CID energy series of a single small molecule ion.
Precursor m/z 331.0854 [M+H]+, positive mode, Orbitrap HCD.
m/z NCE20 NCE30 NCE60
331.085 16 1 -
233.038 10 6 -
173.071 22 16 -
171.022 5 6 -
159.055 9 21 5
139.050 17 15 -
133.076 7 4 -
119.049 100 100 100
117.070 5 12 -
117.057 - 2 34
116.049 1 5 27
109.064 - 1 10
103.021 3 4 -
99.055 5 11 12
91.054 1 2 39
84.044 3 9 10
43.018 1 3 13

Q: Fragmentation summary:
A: 233.038 C11H9N2O2S+, 159.055 C9H7N2O+, 139.050 C6H7N2O2+, 99.055 C4H7N2O+, 91.054 C7H7+, 84.044 C4H6NO+, 43.018 C2H3O+
Q: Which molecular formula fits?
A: C15H14N4O3S
Q: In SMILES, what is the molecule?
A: Cc1cc(NC(=O)CSc2nnc(-c3ccccc3C)o2)no1
